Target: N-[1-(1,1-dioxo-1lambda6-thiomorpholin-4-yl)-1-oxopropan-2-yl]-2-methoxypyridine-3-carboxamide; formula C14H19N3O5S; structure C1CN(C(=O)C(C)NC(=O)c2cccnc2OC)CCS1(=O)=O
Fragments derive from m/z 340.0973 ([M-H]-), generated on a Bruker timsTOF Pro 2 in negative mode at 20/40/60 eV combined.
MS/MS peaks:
strong (>30%): 222.0884 [C10H12N3O3-] 248.1041 [C12H14N3O3-]
medium (5-30%): 90.9860 [C2H3O2S-] 113.0358 [C4H5N2O2-] 139.0516 [C6H7N2O2-] 147.0572 [C8H7N2O-] 190.0625 [C9H8N3O2-]
weak (<5%): 340.0964 [C14H18N3O5S-]
Ion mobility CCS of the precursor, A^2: 174.3
